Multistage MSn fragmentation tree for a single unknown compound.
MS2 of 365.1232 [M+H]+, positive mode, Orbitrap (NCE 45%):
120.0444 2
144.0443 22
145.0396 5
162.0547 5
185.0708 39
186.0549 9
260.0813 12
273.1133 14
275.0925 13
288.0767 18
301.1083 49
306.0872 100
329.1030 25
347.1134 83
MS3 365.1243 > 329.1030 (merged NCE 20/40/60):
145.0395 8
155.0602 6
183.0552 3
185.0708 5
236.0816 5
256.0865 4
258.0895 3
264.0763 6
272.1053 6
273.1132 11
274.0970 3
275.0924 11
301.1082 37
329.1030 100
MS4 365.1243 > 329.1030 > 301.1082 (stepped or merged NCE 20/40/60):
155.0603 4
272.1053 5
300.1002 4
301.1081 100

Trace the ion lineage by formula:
C19H17N4O4+ -(H4O2)-> C19H13N4O2+ -(CO)-> C18H13N4O+
FORMULA: C19H16N4O4
SMILES: N(c1cc(C)nc(Nc2cccc(C(=O)O)c2)n1)c1ccccc1C(=O)O
